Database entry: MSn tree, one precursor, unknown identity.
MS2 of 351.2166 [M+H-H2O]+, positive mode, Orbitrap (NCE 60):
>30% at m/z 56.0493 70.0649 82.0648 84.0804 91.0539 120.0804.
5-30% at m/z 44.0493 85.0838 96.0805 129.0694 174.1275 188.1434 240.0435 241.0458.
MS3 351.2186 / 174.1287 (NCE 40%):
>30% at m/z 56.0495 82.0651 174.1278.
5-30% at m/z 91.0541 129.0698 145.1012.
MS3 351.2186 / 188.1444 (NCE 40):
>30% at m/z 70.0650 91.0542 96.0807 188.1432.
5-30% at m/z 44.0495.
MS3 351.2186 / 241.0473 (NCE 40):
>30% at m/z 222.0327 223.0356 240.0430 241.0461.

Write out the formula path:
C21H27N4O+, minus C9H11N3O gives C12H16N+
C21H27N4O+, minus C8H9N3O gives C13H18N+
{"formula": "C21H28N4O2", "smiles": "C(c1cn(CC(=O)N2CCC(Cc3ccccc3)CC2)nn1)C1(O)CCC1"}
